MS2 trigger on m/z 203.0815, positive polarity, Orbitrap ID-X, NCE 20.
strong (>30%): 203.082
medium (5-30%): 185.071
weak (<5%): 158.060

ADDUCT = [M+H]+
CANDIDATE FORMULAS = C11H10N2O2 (0.0 ppm), C8H14ClF3 (+3.0 ppm), C6H11ClN6 (+4.2 ppm), C6H13F3N2S (-4.6 ppm)
FORMULA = C11H10N2O2
PRECURSOR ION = C11H11N2O2+
FRAGMENTS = 185.071 C11H9N2O+
RDBE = 8
SMILES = Cc1ccc(-n2ccnc2)c(C(=O)O)c1
